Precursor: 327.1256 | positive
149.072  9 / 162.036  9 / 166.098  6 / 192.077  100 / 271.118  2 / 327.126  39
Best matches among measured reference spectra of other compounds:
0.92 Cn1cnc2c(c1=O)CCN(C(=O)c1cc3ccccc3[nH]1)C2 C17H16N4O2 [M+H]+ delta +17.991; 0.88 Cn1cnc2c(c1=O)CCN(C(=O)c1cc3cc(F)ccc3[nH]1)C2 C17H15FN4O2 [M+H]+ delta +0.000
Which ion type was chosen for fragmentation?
[M+H]+
Formula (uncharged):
C17H15FN4O2
What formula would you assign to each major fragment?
192.077 C9H10N3O2+; 162.036 C9H5FNO+
How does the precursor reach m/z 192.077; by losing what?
C8H6FN
Canonical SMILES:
Cn1cnc2c(c1=O)CCN(C(=O)c1cc3c(F)cccc3[nH]1)C2
MS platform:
Bruker timsTOF Pro 2
Which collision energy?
20 eV
Collision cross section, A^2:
182.7
